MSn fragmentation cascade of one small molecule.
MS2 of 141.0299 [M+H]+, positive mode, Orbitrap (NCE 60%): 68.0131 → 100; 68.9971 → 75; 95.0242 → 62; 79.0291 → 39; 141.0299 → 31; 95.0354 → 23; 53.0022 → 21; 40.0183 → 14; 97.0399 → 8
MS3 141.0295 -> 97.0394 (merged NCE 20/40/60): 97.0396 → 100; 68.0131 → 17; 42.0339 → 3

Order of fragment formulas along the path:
C5H5N2O3+ -(CO2)-> C4H5N2O+
Formula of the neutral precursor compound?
C5H4N2O3
Give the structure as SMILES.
O=C(O)c1c[nH]ncc1=O
Compound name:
5-hydroxypyridazine-4-carboxylic acid
